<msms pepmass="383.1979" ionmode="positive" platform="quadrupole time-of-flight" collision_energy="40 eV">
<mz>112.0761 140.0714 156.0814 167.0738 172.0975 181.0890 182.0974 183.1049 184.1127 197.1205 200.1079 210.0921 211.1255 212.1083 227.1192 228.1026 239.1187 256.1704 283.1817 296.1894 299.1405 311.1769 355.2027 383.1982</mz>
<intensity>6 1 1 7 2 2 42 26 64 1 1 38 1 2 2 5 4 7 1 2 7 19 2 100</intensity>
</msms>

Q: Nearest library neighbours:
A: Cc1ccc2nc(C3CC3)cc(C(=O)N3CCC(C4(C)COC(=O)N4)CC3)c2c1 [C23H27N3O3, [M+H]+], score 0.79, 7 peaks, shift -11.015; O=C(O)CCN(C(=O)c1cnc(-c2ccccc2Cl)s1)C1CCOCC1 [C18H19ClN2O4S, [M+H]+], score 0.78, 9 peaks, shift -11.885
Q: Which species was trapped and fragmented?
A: [M+H]+
Q: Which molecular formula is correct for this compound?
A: C22H26N2O4
Q: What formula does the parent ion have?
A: C22H27N2O4+
Q: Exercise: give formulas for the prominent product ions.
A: 311.1769 C19H23N2O2+, 299.1405 C17H19N2O3+, 210.0921 C14H12NO+, 184.1127 C13H14N+, 183.1049 C13H13N+, 182.0974 C13H12N+, 167.0738 C12H9N+, 112.0761 C6H10NO+
Q: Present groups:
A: carboxylic acid, amide, benzene ring, pyridine
Q: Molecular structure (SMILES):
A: Cc1ccc2nc(C3CC3)cc(C(=O)N(CCC(=O)O)CC3CCCO3)c2c1
